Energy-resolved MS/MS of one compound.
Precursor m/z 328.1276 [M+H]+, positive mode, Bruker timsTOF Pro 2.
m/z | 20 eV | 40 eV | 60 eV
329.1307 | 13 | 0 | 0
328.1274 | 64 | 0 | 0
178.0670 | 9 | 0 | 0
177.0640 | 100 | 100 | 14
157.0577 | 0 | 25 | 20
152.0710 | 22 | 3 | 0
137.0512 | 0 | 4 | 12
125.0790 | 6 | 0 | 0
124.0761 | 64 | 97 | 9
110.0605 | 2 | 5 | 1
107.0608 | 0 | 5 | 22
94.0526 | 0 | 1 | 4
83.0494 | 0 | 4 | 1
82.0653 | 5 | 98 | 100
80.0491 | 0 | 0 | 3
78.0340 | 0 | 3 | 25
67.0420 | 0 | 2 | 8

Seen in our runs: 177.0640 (C7H8F3N2+) tops the low-energy scan, 82.0653 (C5H8N+) tops the high-energy scan.
Suggest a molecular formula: C15H16F3N3O2
Translate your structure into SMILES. Cc1noc(C)c1C(C)C(=O)N(CC(F)(F)F)c1ccccn1
